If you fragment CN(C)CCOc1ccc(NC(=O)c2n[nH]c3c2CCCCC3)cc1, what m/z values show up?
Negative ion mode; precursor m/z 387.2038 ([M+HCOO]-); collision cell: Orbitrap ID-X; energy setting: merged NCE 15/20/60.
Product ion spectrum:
341.198;1000
269.117;396
41.998;108
107.037;89
135.092;40
118.029;32
226.111;32
44.998;23
